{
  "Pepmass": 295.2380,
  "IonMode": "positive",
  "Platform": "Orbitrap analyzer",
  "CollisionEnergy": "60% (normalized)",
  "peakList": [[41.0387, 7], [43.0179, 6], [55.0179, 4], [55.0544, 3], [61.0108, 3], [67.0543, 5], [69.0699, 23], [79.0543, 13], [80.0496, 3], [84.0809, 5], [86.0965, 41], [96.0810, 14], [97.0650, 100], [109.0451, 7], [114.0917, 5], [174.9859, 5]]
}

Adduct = [M+H]+
Neutral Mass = 294.2307
Candidate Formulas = C17H30N2O2 (0.0 ppm), C10H30N8S (-2.3 ppm), C12H31ClN6 (+2.9 ppm); 4 CHNOPSFCl formulas within 5 ppm
Formula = C17H30N2O2
Fragments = 97.0650 C6H9O+, 86.0965 C5H12N+, 69.0699 C5H9+
Diagnostic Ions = 84.0809 = tetrahydropyridinium (piperidine type)
Smiles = CC1(C)CC1C(=O)NCC1(N2CCCCC2)CCOCC1
